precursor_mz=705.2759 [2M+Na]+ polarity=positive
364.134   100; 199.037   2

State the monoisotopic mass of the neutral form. 341.1427
Based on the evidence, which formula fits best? C20H20FNO3
Rings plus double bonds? 11
Instrument: Bruker timsTOF Pro 2
Collision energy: 20/40/60 eV combined
Collision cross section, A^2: 253.1
